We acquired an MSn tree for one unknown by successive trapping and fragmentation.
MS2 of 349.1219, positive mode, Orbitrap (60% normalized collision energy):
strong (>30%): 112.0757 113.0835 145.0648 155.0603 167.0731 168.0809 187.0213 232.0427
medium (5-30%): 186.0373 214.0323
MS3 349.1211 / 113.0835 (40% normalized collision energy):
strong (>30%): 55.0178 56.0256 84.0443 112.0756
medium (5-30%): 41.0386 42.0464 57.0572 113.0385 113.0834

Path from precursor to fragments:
C17H21N2O4S+, minus C11H10NO3S gives C6H11NO+
Q: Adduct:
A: [M+H]+
Q: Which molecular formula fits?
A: C17H20N2O4S
Q: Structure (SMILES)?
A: COCCCNC(=O)C(C)N1c2cccc3cccc(c23)S1(=O)=O
